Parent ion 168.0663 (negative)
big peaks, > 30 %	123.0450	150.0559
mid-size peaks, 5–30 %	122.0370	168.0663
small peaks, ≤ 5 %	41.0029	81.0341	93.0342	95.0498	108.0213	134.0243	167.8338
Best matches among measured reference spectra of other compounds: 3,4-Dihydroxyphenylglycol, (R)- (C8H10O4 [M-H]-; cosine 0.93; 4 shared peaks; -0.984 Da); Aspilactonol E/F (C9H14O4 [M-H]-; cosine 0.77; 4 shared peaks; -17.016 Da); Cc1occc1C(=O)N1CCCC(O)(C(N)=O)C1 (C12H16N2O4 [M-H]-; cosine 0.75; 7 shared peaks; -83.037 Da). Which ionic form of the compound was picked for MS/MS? [M-H]-. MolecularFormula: C8H11NO3. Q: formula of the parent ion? C8H10NO3-. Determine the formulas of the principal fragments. 150.0559 C8H8NO2-; 123.0450 C7H7O2-; 122.0370 C7H6O2-; 41.0029 C2HO-. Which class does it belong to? Benzenoids > Phenols > Benzenediols. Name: norepinephrine. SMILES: NCC(O)c1ccc(O)c(O)c1. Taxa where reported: Vicia faba, Portulaca oleracea, Homo sapiens and 1 more. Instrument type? Orbitrap ID-X. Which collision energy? merged NCE 20/30/60.
